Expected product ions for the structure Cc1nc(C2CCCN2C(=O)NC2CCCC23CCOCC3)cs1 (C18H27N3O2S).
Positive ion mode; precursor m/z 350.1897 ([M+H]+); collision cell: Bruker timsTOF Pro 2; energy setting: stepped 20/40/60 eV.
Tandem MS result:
67.055/0.03
77.039/0.09
84.081/0.02
85.011/0.03
93.070/0.02
94.066/0.08
95.086/0.08
100.022/0.05
111.027/0.17
112.025/0.03
118.066/0.05
140.053/0.03
152.054/0.89
154.050/0.05
169.080/1.00
171.076/0.05
195.059/0.21
348.175/0.05
350.191/0.33
Collision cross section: 186.2
